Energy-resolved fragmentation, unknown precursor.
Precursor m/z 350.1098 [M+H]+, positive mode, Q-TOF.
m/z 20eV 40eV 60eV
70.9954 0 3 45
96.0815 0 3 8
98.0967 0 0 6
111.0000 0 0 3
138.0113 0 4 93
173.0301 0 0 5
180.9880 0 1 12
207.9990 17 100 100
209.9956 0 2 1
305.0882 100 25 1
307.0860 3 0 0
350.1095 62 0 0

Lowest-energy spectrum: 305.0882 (C16H18ClN2S+) on top. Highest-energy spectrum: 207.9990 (C10H7ClNS+) on top.
fragments	305.0882 C16H18ClN2S+, 207.9990 C10H7ClNS+
formula	C17H20ClN3OS
smiles	CC1(C(N)=O)CCCCN1Cc1csc(-c2ccc(Cl)cc2)n1
